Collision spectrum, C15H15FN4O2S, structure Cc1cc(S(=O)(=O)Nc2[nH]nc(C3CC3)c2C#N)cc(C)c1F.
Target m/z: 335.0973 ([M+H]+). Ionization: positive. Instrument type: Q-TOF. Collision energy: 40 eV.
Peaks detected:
productMz <- c(77.0393, 92.0500, 94.0528, 103.0546, 105.0452, 119.0608, 120.0560, 123.0608, 125.0762, 147.0669, 151.0668, 171.0279, 202.0785, 216.0937, 227.0832, 228.0885, 241.0890, 242.1072, 254.0965, 269.1200)
intensity <- c(9, 7, 4, 20, 4, 4, 4, 100, 5, 12, 9, 4, 11, 13, 4, 8, 7, 9, 6, 7)
annotation <- c(NA, "C6H6N+", NA, "C8H7+", "C6H5N2+", NA, "C6H6N3+", "C8H8F+", "C8H10F+", "C7H7N4+", NA, "C8H8FOS+", NA, NA, NA, NA, NA, NA, NA, NA)
